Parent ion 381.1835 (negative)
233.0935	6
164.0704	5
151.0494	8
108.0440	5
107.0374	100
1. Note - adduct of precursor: [M-H]-
2. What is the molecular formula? C22H26N2O4
3. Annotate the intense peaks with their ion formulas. 233.0935 C12H13N2O3-, 164.0704 C9H10NO2-, 151.0494 C7H7N2O2-, 107.0374 C6H5NO-
4. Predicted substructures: amide, phenol, alcohol, benzene ring, piperidine
5. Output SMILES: CCC(=O)Nc1ccc(O)c(C(=O)N2CCCC(CO)(c3ccccc3)C2)c1
6. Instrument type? Bruker timsTOF Pro 2
7. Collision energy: 60 eV
8. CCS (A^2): 199.3
